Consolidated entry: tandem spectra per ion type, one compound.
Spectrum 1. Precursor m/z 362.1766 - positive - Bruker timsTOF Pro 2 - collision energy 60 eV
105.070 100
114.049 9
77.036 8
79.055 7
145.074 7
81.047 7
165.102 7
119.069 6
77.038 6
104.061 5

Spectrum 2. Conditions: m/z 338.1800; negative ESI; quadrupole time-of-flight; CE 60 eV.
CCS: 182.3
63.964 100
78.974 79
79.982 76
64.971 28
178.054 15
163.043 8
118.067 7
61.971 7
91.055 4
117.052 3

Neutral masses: 339.1874 from 362.1766 as [M+Na]+; 339.1873 from 338.1800 as [M-H]-.
{"formula": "C18H29NO3S", "fragments": "from the [M-H]- precursor, 178.054 C6H12NO3S-; 79.982 H2NO2S-; 78.974 HNO2S-; 64.971 HO2S-; 63.964 O2S-", "smiles": "Cc1ccccc1C(CC(C)C)NS(=O)(=O)CC1CCOCC1", "name": "N-[3-methyl-1-(2-methylphenyl)butyl]-1-(oxan-4-yl)methanesulfonamide"}
